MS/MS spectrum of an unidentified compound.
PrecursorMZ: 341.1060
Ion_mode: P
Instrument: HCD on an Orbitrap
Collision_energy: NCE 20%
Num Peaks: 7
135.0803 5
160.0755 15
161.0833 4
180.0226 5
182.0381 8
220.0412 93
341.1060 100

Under [M+H]+, neutral M equals 341.1060 - 1.0073 = 340.0987 Da.
Of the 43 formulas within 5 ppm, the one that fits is C17H16N4O2S (-2.0 ppm, RDBE 12).
Assign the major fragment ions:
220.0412 C9H8N4OS+, loss of C8H9O
135.0803 C9H11O+, loss of C8H6N4OS
Bond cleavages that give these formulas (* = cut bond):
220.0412 *Cc1nn2c(-c3ccoc3C)nnc2s1
135.0803 *COc1ccc(C)c(C)c1
The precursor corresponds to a C17H16N4O2S species with structure Cc1ccc(OCc2nn3c(-c4ccoc4C)nnc3s2)cc1C.
